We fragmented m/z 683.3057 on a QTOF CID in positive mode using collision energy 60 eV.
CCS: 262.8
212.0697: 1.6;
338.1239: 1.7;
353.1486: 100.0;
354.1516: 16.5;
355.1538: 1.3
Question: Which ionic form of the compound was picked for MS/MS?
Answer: [2M+Na]+
Question: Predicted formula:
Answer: C18H22N2O4
Question: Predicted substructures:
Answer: amide; imide; methoxy; benzene ring
Question: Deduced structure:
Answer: COc1ccc(C)c2c1N(C(=O)CCN1C(=O)CCC1=O)CCC2
